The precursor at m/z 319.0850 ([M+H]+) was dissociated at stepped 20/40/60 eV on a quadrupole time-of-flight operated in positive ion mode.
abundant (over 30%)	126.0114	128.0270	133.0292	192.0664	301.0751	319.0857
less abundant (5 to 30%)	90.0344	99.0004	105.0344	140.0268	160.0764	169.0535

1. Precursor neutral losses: H2O (water) to 301.0751
2. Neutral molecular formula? C16H15ClN2O3
3. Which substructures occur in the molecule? carboxylic acid, tertiary amine, benzene ring, pyridine, aryl chloride
4. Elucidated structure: O=C(O)c1cccc2c1OCCN(Cc1cncc(Cl)c1)C2
